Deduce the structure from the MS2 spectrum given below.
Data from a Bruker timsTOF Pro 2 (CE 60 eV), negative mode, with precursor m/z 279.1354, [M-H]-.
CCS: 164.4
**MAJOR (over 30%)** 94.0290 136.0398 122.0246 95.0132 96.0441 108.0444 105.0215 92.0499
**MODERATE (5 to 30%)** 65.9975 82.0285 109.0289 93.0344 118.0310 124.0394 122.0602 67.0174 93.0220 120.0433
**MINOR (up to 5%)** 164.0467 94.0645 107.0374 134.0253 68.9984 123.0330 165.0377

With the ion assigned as [M-H]-, the free molecule has mass 279.1354 + 1.0073 = 280.1427.
18 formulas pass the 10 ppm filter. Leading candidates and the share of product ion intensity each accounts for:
C14H20N2O4 +1.3 ppm, 98%
C8H21N6O3P +5.0 ppm, 70%
C12H17FN6O -7.5 ppm, 97%
Parsimony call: C14H20N2O4 (+1.3 ppm, RDBE 6) beats C12H17FN6O, which covers the fragments equally but needs more heteroatom kinds.
How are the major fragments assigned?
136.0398 C7H6NO2-, loss of C7H13NO2
122.0246 C6H4NO2-, loss of C8H15NO2
108.0444 C6H6NO-, loss of C8H13NO3
96.0441 C5H6NO-, loss of C9H13NO3
95.0132 C5H3O2-, loss of C9H16N2O2
94.0290 C5H4NO-, loss of C9H15NO3
92.0499 C6H6N-, loss of C8H13NO4
82.0285 C4H4NO-, loss of C10H15NO3
65.9975 C3NO-, loss of C11H19NO3
Substructure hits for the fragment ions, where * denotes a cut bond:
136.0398 *Cn1c(C)cc(O)cc1=O
122.0246 *n1c(C)cc(O)cc1=O
108.0444 *c1cc(C)n(*)c(=O)c1
96.0441 *C1COCCN(*)C1
Formula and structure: C14H20N2O4; Cc1cc(O)cc(=O)n1CC(=O)N1CCOCC(C)C1
